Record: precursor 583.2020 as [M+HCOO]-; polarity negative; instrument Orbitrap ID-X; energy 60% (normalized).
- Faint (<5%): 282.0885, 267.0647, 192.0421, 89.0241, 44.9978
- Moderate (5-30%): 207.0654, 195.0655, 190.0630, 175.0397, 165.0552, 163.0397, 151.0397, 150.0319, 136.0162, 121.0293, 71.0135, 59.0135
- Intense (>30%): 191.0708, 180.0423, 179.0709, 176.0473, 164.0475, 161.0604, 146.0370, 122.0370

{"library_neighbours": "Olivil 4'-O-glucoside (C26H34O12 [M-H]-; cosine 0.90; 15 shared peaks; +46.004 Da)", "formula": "C26H34O12", "fragments": "180.0423 C9H8O4-, 179.0709 C10H11O3-, 176.0473 C10H8O3-, 164.0475 C9H8O3-, 146.0370 C9H6O2-", "np_class": "Shikimates and Phenylpropanoids / Lignans / Furanoid lignans", "smiles": "COc1cc(CC2(O)COC(c3ccc(OC4OC(CO)C(O)C(O)C4O)c(OC)c3)C2CO)ccc1O", "name": "Olivil 4'-O-beta-D-glucopyranoside", "reported_from": "Eucommia ulmoides, Cerbera manghas"}
